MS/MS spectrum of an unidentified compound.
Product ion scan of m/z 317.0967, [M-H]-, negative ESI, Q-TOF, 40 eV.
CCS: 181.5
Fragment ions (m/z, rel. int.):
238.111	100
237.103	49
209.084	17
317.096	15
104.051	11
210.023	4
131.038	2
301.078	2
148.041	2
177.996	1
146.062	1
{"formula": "C16H18N2O3S", "smiles": "Cc1ccc(NC(=O)c2cccc(CN)c2)cc1S(C)(=O)=O"}
